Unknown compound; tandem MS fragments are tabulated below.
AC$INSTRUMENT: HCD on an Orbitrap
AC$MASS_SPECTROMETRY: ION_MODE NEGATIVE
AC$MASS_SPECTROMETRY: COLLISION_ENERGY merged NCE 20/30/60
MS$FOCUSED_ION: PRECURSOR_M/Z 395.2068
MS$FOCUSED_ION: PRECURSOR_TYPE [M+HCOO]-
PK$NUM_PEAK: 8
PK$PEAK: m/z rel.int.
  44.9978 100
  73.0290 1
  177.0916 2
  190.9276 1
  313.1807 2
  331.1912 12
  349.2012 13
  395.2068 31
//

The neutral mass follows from [M+HCOO]- as 395.2068 - 44.9982 = 350.2086 Da.
Note: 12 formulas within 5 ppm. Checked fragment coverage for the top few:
C21H31FOS +1.8 ppm, 99%
C20H30O5 -2.1 ppm, 97%
C11H24F2N10O -4.8 ppm, 99%
Tied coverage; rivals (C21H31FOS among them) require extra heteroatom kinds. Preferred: C20H30O5, -2.1 ppm, RDBE 6.
Fragment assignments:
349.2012 C20H29O5-, loss of formic acid from the adduct (CH2O2)
331.1912 C20H27O4-, loss of CH4O3
What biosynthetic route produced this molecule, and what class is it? Terpenoids / Diterpenoids
Best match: kamebakaurin (C20H30O5), SMILES C=C1C(=O)C23C(O)CC4C(C)(C)CCC(O)C4(CO)C2CCC1C3O
